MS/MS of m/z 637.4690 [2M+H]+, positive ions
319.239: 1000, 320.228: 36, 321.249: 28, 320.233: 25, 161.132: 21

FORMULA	C19H30N2O2
SMILES	c1cc(CNC(=O)N(C)CC2CC(O)C2)ccc1C(C)(C)CC
NAME	3-[(3-hydroxycyclobutyl)methyl]-3-methyl-1-{[4-(2-methylbutan-2-yl)phenyl]methyl}urea
INSTRUMENT	Bruker timsTOF Pro 2
COLLISION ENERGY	20 eV
CCS	268.2
